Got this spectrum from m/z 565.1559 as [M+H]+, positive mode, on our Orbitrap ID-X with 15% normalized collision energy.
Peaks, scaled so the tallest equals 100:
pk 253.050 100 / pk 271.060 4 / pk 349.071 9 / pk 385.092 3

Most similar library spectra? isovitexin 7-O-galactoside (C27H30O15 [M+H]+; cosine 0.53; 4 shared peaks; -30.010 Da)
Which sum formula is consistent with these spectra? C26H28O14
Write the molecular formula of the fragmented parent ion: C26H29O14+
Identity: Lucidin-3-O-primveroside
Top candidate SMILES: O=C1c2ccccc2C(=O)c2c1cc(OC1OC(COC3OCC(O)C(O)C3O)C(O)C(O)C1O)c(CO)c2O
What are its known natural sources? Rubia tinctorum, Rubia yunnanensis, Rubia wallichiana and 7 more
